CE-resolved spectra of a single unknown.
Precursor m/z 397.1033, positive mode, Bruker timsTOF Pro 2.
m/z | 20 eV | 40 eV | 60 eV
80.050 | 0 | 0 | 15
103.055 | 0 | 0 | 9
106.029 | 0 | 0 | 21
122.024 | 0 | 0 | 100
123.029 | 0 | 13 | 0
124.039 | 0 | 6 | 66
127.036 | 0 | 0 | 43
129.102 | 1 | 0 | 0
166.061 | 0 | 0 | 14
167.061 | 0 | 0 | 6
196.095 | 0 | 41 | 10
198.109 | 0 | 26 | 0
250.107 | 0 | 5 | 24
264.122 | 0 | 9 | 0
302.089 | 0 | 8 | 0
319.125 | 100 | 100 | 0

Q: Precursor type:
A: [M+H]+
Q: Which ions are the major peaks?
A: 127.036 C7H5F2+
Q: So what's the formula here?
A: C18H18F2N2O4S
Q: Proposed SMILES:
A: COCC(NS(=O)(=O)c1ccc2c(c1)C(=O)NCC2)c1ccc(F)c(F)c1
Q: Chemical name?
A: N-[1-(3,4-difluorophenyl)-2-methoxyethyl]-1-oxo-1,2,3,4-tetrahydroisoquinoline-7-sulfonamide
